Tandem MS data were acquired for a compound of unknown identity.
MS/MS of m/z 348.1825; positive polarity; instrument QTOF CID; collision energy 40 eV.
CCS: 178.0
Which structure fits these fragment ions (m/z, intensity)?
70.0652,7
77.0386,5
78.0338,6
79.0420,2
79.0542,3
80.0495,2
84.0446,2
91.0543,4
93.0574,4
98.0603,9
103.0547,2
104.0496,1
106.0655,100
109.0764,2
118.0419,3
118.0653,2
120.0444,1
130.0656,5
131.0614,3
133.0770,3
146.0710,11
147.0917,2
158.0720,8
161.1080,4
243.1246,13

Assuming [M+H]+, subtracting the adduct gives 348.1825 - 1.0073 = 347.1752 Da for the neutral.
Within 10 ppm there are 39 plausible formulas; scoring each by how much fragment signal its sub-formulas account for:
C17H22FN5O2 -1.5 ppm, 91%
C20H21N5O +1.8 ppm, 91%
C18H26N3O2P -3.0 ppm, 88%
C19H26ClN3O -3.5 ppm, 85%
C17H25N5OS -7.9 ppm, 91%
Parsimony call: C20H21N5O (+1.8 ppm, RDBE 13) beats C17H22FN5O2, which covers the fragments equally but needs more heteroatom kinds.
Formulas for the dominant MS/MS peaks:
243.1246 C13H15N4O+, loss of C7H7N
158.0720 C9H8N3+, loss of C11H14N2O
146.0710 C8H8N3+, loss of C12H14N2O
130.0656 C9H8N+, loss of C11H14N4O
106.0655 C7H8N+, loss of C13H14N4O
98.0603 C5H8NO+, loss of C15H14N4
78.0338 C5H4N+, loss of C15H18N4O
77.0386 C6H5+, loss of C14H17N5O; phenyl
70.0652 C4H8N+, loss of C16H14N4O
Annotated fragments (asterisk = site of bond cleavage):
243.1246 *N(C(=O)Cn1cc(-c2ccccc2)nn1)C1CC1
158.0720 *Cn1cc(-c2ccccc2)nn1
146.0710 *n1cc(-c2ccccc2)nn1
106.0655 *C(C)c1cccnc1
Assigned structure CC(c1cccnc1)N(C(=O)Cn1cc(-c2ccccc2)nn1)C1CC1; molecular formula C20H21N5O.
